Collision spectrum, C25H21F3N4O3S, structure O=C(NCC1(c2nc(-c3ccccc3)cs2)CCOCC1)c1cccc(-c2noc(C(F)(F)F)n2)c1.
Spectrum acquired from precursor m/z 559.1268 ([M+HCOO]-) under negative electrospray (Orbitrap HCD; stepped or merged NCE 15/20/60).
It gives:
133.0114 (5), 136.9964 (3, C3F3N2O-), 160.0216 (2), 199.0451 (3), 210.0924 (3), 214.0689 (9), 242.0644 (3, C14H12NOS-), 244.0792 (57), 513.1193 (100, C25H20F3N4O3S-)
